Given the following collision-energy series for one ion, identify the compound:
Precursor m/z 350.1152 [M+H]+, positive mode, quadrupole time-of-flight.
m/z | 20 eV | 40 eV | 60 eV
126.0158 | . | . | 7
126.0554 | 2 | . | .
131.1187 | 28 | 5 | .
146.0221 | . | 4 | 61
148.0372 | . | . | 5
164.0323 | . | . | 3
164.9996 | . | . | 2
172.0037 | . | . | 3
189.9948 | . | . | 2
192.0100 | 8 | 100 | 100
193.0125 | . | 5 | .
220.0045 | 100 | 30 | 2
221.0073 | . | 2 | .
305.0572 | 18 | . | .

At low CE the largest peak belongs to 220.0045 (C8H5F3NOS+); by high CE, 192.0100 (C7H5F3NS+) is largest.
Give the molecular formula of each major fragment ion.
305.0572 C12H12F3N2O2S+; 220.0045 C8H5F3NOS+; 192.0100 C7H5F3NS+; 146.0221 C6H3F3N+; 131.1187 C6H15N2O+
Molecular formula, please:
C14H18F3N3O2S
Structure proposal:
C(=O)(CSc1ccc(C(F)(F)F)cn1)N(CC)CC(=O)NCC
What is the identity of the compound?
N-ethyl-2-(N-ethyl-2-{[5-(trifluoromethyl)pyridin-2-yl]sulfanyl}acetamido)acetamide
